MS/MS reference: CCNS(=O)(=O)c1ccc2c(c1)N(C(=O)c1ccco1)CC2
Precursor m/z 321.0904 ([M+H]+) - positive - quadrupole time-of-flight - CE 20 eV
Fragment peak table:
strong (>30%): 212.0711
medium (5-30%): 321.0908 211.0630 276.0331
Collision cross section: 174.8
